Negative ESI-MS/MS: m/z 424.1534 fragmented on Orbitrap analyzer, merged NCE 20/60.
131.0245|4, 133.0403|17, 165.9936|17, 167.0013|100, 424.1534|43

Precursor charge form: [M-H]-. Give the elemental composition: C22H24ClN5O2. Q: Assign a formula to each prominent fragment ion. 167.0013 C7H4ClN2O-; 133.0403 C7H5N2O-; 131.0245 C7H3N2O-. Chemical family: Organoheterocyclic compounds > Benzimidazoles. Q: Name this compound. domperidone. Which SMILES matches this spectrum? O=c1[nH]c2ccccc2n1CCCN1CCC(n2c(=O)[nH]c3cc(Cl)ccc32)CC1.
